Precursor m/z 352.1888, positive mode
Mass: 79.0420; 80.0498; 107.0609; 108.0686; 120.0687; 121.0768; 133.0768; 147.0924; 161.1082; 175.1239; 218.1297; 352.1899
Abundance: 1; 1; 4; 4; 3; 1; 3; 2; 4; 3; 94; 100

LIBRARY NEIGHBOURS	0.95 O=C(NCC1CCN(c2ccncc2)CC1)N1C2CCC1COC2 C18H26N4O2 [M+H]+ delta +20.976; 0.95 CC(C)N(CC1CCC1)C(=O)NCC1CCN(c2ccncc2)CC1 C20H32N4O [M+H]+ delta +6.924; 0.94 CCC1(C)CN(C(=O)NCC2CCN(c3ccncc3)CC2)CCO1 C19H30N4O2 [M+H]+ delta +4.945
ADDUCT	[M+H]+
CANDIDATE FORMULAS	C18H21N7O (+2.2 ppm), C14H26FN3O6 (+2.7 ppm), C10H25N9O3S (+4.0 ppm); 40 CHNOPSFCl formulas within 10 ppm
FORMULA	C18H21N7O
PRECURSOR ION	C18H22N7O+
GROUPS	amide, pyridine, piperidine, pyrimidine
SMILES	c1cnccc1N1CCC(CNC(=O)c2nc3nccc(C)n3n2)CC1
INSTRUMENT	Bruker timsTOF Pro 2
COLLISION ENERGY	stepped 20/40/60 eV
CCS	187.0
